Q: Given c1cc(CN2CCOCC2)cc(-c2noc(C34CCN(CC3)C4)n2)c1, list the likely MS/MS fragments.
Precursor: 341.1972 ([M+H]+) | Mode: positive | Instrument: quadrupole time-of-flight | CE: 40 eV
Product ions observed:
Peak m/z	Relative intensity
86.060	0.05
96.081	0.40
108.044	0.10
110.060	0.16
124.076	0.59
131.061	0.08
145.077	0.13
157.077	0.12
197.107	0.12
226.134	0.24
254.129	1.00
341.197	0.13
Ion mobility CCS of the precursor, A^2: 195.7
